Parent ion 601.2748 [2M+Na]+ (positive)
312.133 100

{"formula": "C15H19N3O3", "fragments": "312.133 C15H19N3NaO3+", "instrument": "Bruker timsTOF Pro 2", "collision_energy": "20 eV", "ccs": "236.2"}
